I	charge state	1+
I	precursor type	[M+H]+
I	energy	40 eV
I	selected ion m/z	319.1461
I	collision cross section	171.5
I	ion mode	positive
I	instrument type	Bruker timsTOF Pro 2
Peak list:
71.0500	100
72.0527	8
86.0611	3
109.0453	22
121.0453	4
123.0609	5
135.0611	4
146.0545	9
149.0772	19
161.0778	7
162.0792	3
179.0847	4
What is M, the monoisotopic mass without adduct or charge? 318.1380. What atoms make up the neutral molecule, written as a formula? C17H19FN2O3. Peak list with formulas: 161.0778 C11H10F+; 149.0772 C10H10F+; 146.0545 C10H7F+; 135.0611 C9H8F+; 123.0609 C8H8F+; 121.0453 C8H6F+; 109.0453 C7H6F+; 71.0500 C4H7O+. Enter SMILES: O1CCC(c2cccc(F)c2)(c2nc(C3CCCO3)no2)CC1.
